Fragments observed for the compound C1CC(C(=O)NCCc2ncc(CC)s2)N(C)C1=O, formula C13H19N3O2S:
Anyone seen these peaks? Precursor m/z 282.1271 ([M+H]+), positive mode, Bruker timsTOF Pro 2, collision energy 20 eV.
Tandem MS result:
282.128:841 C13H20N3O2S+ | 157.080:103 C7H13N2S+ | 140.053:1000 C7H10NS+ | 98.061:463 C5H8NO+
